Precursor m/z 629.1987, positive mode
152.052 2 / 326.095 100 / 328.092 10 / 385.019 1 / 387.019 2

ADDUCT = [2M+Na]+
NEUTRAL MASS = 303.1041
FORMULA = C15H17N3O2S
SMILES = Cc1cnc(C(NC(=O)c2cc(C3CC3)on2)C2CC2)s1
INSTRUMENT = Bruker timsTOF Pro 2
COLLISION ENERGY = 20/40/60 eV combined
CCS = 258.6
